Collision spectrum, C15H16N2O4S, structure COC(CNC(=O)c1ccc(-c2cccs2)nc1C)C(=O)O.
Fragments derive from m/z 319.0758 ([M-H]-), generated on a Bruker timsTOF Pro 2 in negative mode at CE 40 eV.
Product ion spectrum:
<mass_to_charge>174.0381 199.0307 217.0444 319.0764</mass_to_charge>
<i>100 6 30 3</i>
<ion>"C10H8NS-" "" "C11H9N2OS-" "C15H15N2O4S-"</ion>
